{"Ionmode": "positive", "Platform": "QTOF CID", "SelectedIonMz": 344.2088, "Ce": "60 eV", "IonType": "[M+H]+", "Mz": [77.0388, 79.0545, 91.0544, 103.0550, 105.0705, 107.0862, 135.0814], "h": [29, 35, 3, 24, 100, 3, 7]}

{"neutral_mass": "343.2008", "formula": "C18H25N5O2", "smiles": "COc1ccc(C)cc1CN1CCN(C(=O)CCn2cncn2)CC1"}
